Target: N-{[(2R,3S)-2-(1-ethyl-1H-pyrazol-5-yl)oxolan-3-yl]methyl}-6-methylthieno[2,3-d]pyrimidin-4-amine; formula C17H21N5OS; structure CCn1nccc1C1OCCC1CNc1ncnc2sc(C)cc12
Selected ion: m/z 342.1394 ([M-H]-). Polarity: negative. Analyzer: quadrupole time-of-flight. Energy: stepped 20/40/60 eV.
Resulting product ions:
164.029 / 100 C7H6N3S-, 342.140 / 93 C17H20N5OS-, 110.008 / 8, 105.047 / 8 C6H5N2-, 162.014 / 7 C7H4N3S-, 107.062 / 6 C6H7N2-
Ion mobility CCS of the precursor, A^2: 181.6
